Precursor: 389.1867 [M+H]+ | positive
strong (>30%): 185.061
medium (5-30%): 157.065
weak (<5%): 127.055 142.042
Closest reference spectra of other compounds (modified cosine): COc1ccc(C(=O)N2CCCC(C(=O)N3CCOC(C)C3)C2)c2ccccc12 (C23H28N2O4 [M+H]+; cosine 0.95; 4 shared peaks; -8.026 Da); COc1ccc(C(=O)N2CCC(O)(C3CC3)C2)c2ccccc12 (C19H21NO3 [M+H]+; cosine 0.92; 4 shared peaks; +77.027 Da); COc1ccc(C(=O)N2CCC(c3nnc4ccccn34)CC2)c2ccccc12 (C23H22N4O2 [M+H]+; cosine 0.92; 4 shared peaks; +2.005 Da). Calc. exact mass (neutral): 388.1787. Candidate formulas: C24H24N2O3 (+1.9 ppm), C16H34ClO6P (+3.3 ppm), C21H28ClF3O (+3.5 ppm), C12H24F4N8S (+3.5 ppm), C17H21FN8O2 (+5.9 ppm); 96 CHNOPSFCl formulas within 10 ppm. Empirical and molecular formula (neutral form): C24H24N2O3. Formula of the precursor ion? C24H25N2O3+. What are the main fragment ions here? 185.061 C12H9O2+, 157.065 C11H9O+. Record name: 4-methoxy-N-[(1-methyl-5-oxo-2-phenylpyrrolidin-3-yl)methyl]naphthalene-1-carboxamide. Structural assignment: COc1ccc(C(=O)NCC2CC(=O)N(C)C2c2ccccc2)c2ccccc12. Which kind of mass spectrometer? Bruker timsTOF Pro 2. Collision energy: 40 eV. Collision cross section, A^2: 197.6.
